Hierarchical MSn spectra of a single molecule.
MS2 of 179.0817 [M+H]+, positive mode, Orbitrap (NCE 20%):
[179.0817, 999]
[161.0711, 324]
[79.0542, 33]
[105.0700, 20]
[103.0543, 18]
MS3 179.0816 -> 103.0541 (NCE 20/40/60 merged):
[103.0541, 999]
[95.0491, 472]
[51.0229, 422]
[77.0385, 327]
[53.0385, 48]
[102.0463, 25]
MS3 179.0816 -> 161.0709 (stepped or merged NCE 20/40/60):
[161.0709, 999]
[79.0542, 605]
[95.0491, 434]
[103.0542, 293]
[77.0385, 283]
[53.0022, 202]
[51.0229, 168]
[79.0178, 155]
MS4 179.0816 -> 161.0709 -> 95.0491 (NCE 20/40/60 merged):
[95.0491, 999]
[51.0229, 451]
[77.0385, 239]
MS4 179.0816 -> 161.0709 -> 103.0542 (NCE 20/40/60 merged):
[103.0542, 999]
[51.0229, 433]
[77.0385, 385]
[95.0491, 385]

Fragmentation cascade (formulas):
C9H11N2O2+ -(H2O)-> C9H9N2O+ -(CH2N2O)-> C8H7+
Question: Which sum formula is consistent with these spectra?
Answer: C9H10N2O2
Question: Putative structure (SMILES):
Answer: O=C(O)c1cc2n(n1)CC1(CC1)C2
